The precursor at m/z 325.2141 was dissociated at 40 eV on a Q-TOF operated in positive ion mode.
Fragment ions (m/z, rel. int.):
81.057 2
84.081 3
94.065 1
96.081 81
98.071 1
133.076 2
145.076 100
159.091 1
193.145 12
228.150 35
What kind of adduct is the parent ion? [M+H]+. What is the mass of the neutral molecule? 324.2062. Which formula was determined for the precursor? C18H25N6+. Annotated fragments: 228.150 C14H18N3+; 193.145 C10H17N4+; 145.076 C9H9N2+; 96.081 C6H10N+; 84.081 C5H10N+. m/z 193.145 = C10H17N4+. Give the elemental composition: C18H24N6. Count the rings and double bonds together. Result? 10. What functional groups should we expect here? tertiary amine; benzene ring; pyrrolidine; imidazole. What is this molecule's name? 2-({2-[(3,5-dimethyl-1H-1,2,4-triazol-1-yl)methyl]pyrrolidin-1-yl}methyl)-1-methyl-1H-1,3-benzodiazole. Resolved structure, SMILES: n1c(C)nc(C)n1CC1CCCN1Cc1nc2ccccc2n1C.
